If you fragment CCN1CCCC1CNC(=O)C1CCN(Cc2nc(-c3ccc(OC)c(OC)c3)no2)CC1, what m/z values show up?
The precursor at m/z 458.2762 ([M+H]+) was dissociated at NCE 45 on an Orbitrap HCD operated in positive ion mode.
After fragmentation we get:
tall (30-100%): 98.096; 112.112; 126.091; 252.207
medium (5-30%): 110.096; 124.075; 155.117; 221.165
short (0-5%): 84.080; 96.080; 169.133
